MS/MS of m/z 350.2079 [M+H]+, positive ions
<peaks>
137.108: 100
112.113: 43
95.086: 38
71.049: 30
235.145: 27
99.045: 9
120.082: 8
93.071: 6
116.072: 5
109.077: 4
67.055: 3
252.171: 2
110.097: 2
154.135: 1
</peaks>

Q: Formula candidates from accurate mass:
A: C18H27N3O4 (+1.3 ppm), C16H29F2N3OS (+2.0 ppm), C18H28ClN5 (-7.7 ppm); 28 CHNOPSFCl formulas within 10 ppm
Q: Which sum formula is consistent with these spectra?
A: C18H27N3O4
Q: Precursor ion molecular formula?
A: C18H28N3O4+
Q: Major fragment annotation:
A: 235.145 C13H19N2O2+, 137.108 C8H13N2+, 120.082 C8H10N+, 112.113 C7H14N+, 99.045 C5H7O2+, 95.086 C7H11+, 93.071 C7H9+, 71.049 C4H7O+
Q: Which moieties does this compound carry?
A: amide
Q: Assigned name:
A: (2S)-N-{1-[5-(oxolan-3-yl)-1,2,4-oxadiazol-3-yl]cycloheptyl}oxolane-2-carboxamide
Q: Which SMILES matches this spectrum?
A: O=C(NC1(c2noc(C3CCOC3)n2)CCCCCC1)C1CCCO1
Q: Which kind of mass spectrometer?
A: Bruker timsTOF Pro 2
Q: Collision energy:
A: 40 eV
Q: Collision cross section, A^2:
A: 182.6
